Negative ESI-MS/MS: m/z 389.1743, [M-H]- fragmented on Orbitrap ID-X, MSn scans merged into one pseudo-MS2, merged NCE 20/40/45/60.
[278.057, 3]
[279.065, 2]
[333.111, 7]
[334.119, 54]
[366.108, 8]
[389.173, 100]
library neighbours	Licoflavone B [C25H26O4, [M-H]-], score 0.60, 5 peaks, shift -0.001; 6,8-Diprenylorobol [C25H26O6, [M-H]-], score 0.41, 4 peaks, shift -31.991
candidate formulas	C15H28Cl2N8 (+0.5 ppm), C13H26F4N6OS (-2.3 ppm), C25H26O4 (-3.9 ppm); 52 CHNOPSFCl formulas within 5 ppm
formula	C25H26O4
fragments	334.119 C21H18O4-; 333.111 C21H17O4-
class	Isoflav-2-enes
np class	Shikimates and Phenylpropanoids / Isoflavonoids
name	Erysubin f
smiles	CC(C)=CCc1cc(-c2coc3c(CC=C(C)C)c(O)ccc3c2=O)ccc1O
main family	Fabaceae
